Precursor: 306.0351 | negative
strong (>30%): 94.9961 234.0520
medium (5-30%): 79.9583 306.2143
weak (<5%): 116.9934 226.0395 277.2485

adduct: [M-H]-
formula: C15H14ClNO2S
fragments: 94.9961 C5H3S-
smiles: O=C(Cc1ccc(Cl)s1)NC1c2ccccc2CC1O
name: 2-(5-chlorothiophen-2-yl)-N-[(1R,2S)-2-hydroxy-2,3-dihydro-1H-inden-1-yl]acetamide
instrument: Bruker timsTOF Pro 2
collision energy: 40 eV
ccs: 191.3
